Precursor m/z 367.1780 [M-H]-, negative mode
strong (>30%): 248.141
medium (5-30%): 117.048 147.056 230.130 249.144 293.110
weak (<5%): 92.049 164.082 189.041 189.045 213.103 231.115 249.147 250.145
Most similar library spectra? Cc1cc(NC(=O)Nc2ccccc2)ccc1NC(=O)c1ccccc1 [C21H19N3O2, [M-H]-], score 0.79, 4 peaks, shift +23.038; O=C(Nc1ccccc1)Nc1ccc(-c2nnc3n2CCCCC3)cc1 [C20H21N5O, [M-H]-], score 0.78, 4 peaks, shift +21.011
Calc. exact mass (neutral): 368.1848
Which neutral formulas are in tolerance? C19H32Cl2F2 (+1.0 ppm), C20H24N4O3 (+1.2 ppm), C8H24F4N10S (+2.9 ppm), C16H28F3N2O2P (+3.3 ppm); 60 CHNOPSFCl formulas within 10 ppm
Deduce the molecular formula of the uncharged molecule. C20H24N4O3
Precursor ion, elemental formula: C20H23N4O3-
Suggested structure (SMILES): O=C(CNc1ccccc1N1CCC(O)CC1)NC(=O)Nc1ccccc1
MS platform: Bruker timsTOF Pro 2
Energy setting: 40 eV
CCS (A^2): 190.9
